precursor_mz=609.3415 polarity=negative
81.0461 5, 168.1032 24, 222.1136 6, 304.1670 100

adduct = [2M-H]-
formula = C16H23N3O3
fragments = 304.1670 C16H22N3O3-; 222.1136 C12H16NO3-; 168.1032 C9H14NO2-
smiles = N1(C(=O)CCn2cc(C)cn2)CCC(C(=O)O)C2CCCC21
name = 1-[3-(4-methyl-1H-pyrazol-1-yl)propanoyl]-octahydro-1H-cyclopenta[b]pyridine-4-carboxylic acid
instrument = Bruker timsTOF Pro 2
collision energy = 20/40/60 eV combined
ccs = 247.3
